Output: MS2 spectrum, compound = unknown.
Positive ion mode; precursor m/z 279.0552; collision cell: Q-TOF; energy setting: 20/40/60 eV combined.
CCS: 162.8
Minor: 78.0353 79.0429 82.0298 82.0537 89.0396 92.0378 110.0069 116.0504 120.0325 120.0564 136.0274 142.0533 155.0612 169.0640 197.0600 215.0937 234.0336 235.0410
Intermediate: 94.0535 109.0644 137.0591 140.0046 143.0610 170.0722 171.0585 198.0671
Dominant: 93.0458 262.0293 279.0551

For [M+H]+ the neutral molecule weighs 279.0552 - 1.0073 = 278.0479.
We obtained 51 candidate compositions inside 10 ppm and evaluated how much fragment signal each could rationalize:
C6H13F2N2O6P 0.0 ppm, 44%
C11H7F5N2O +0.3 ppm, 44%
C11H10N4O3S +2.0 ppm, 63%
C7H9F2N6O2P -4.8 ppm, 57%
Top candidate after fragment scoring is C11H10N4O3S at +2.0 ppm with RDBE 9.
Annotated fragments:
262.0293 C11H8N3O3S+, loss of ammonia (H3N)
140.0046 C5H4N2OS+, loss of C6H7N2O2
94.0535 C5H6N2+, loss of C6H5N2O3S
93.0458 C5H5N2+, loss of C6H6N2O3S
78.0353 C5H4N+, loss of C6H7N3O3S
Substructure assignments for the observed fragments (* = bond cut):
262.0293 *C(=O)c1ccncc1NS(=O)(=O)c1cccnc1
94.0535 *Nc1cnccc1*
93.0458 *Nc1cnccc1*
78.0353 *c1cccnc1
The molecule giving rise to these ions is NC(=O)c1ccncc1NS(=O)(=O)c1cccnc1 (C11H10N4O3S).
